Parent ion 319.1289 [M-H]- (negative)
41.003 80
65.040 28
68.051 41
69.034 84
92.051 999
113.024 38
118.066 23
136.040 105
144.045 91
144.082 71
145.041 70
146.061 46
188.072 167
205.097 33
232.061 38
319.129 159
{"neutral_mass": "320.1372", "candidate_formulas": "C11H21ClN6O3 (-0.6 ppm), C12H24F3O4P (-0.8 ppm), C9H17FN8O4 (+1.6 ppm), C16H20N2O5 (-3.3 ppm), C15H26FO2PS (-4.2 ppm); 23 CHNOPSFCl formulas within 5 ppm", "formula": "C16H20N2O5", "fragments": "188.072 C11H10NO2-; 144.045 C9H6NO-; 92.051 C6H6N-; 69.034 C4H5O-; 41.003 C2HO-", "smiles": "O=C(O)CCCC(=O)Nc1ccccc1C(=O)N1CCOCC1", "instrument": "Orbitrap ID-X, MSn scans merged into one pseudo-MS2", "collision_energy": "NCE 20/30/40/45/60 merged"}
